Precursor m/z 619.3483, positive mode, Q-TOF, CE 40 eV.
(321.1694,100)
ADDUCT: [2M+Na]+
FORMULA: C17H22N4O
